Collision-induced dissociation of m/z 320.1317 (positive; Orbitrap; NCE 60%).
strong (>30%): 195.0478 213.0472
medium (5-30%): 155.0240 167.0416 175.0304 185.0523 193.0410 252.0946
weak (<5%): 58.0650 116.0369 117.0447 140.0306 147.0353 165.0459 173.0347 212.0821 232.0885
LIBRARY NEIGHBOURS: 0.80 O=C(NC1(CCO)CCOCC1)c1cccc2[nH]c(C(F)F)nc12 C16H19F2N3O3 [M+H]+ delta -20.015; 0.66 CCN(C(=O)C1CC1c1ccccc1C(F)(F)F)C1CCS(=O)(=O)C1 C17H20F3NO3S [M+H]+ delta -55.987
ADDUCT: [M+H]+
NEUTRAL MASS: 319.1245
FORMULA: C15H15F2N5O
SMILES: c1ccc(C(=O)N(C)CCn2cccn2)c2nc(C(F)F)[nH]c12
